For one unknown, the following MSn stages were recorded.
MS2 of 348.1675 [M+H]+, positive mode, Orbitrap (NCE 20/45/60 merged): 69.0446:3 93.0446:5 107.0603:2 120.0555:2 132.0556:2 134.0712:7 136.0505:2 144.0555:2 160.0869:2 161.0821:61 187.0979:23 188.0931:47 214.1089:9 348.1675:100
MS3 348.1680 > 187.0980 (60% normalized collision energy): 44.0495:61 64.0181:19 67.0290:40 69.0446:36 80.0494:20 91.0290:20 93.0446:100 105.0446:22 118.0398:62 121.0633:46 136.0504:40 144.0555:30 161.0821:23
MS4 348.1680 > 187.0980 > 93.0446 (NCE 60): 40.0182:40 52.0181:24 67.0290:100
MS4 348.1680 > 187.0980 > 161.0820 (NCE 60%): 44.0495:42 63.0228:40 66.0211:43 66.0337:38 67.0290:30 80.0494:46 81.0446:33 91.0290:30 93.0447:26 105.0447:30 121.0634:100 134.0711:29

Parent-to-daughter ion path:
C17H18N9+ -(C7H7N5)-> C10H11N4+ -(C2H2)-> C8H9N4+
Q: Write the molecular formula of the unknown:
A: C17H17N9
Q: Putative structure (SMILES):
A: c1cnn(-c2cc(N3CCN(c4nccn5nccc45)CC3)ncn2)c1
Q: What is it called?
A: 4-(1H-pyrazol-1-yl)-6-(4-{pyrazolo[1,5-a]pyrazin-4-yl}piperazin-1-yl)pyrimidine
